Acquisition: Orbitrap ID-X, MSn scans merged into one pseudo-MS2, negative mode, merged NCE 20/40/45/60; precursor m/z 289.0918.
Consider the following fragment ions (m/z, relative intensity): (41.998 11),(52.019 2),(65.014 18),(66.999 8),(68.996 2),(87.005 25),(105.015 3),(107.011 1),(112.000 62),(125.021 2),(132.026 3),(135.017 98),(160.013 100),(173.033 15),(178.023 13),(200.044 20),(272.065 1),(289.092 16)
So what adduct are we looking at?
[M-H]-
Identify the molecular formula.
C11H13F3N4O2
Structure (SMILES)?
NC(=O)C1CCCN(C(=O)c2cc(C(F)(F)F)[nH]n2)C1
